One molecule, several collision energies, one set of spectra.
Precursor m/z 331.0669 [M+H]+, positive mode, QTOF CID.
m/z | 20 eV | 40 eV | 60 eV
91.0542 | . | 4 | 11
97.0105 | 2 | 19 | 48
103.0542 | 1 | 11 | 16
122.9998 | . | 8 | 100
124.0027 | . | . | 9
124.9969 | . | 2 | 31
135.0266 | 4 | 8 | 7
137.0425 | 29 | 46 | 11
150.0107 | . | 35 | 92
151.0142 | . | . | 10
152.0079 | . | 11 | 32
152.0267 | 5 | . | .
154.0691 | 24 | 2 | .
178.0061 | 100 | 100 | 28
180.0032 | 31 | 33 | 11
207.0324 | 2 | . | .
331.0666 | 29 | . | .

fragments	178.0061 C9H5ClNO+; 154.0691 C8H12NS+; 150.0107 C8H5ClN+; 137.0425 C8H9S+; 97.0105 C5H5S+
formula	C17H15ClN2OS
smiles	O=C(c1[nH]c2ccccc2c1Cl)N1CC(Cc2ccsc2)C1
